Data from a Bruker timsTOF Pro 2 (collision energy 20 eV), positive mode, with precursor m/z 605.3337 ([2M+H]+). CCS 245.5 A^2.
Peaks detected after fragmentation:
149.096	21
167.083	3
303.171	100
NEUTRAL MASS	302.1630
FORMULA	C17H22N2O3
GROUPS	amide, methoxy, benzene ring
SMILES	COc1c(C)cc(CN(C)C(=O)c2c(C)noc2C)cc1C
